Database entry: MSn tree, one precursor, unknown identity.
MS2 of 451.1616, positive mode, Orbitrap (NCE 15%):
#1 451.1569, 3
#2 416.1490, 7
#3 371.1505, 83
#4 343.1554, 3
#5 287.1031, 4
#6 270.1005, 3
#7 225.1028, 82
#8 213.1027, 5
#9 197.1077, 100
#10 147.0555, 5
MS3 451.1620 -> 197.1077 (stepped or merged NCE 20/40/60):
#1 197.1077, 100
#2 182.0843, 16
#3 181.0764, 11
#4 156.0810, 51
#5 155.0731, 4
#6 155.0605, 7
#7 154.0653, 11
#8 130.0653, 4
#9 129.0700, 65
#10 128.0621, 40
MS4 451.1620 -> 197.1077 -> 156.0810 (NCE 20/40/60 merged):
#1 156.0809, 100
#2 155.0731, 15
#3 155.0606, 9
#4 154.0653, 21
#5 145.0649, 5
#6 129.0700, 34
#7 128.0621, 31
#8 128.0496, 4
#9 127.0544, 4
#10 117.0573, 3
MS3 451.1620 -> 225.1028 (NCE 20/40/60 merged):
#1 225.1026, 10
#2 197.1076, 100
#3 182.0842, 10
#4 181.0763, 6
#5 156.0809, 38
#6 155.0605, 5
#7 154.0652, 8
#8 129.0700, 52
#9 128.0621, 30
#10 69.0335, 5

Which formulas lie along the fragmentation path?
C23H23N4O6+ -(C10H10N2O6)-> C13H13N2+ -(C2H3N)-> C11H10N+
C23H23N4O6+ -(C9H10N2O5)-> C14H13N2O+
{"adduct": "[M+H]+", "formula": "C23H22N4O6", "class": "Diazanaphthalenes / Benzodiazines", "smiles": "CC1(C)C(=O)N2c3ccccc3C(O)(CC(C(=O)O)n3cnc4ccccc4c3=O)C2N1O"}
